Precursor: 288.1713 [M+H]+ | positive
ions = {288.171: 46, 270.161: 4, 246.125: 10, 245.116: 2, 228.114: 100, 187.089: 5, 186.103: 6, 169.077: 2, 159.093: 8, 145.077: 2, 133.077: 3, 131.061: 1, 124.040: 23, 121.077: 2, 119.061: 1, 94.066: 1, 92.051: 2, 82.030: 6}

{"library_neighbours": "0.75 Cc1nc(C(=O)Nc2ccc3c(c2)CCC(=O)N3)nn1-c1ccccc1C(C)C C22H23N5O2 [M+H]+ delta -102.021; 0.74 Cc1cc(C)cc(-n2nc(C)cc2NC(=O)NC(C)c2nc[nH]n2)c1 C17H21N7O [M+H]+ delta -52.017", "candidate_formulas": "C16H21N3O2 (+2.3 ppm), C11H21F4N3O (+6.8 ppm), C13H25N3O2S (-9.5 ppm); 14 CHNOPSFCl formulas within 10 ppm", "formula": "C16H21N3O2", "rdbe": "8", "smiles": "Cc1nc(C(=O)Nc2ccccc2N(C)C(C)C)c(C)o1", "instrument": "Bruker timsTOF Pro 2", "collision_energy": "20/40/60 eV combined", "ccs": "167.9"}
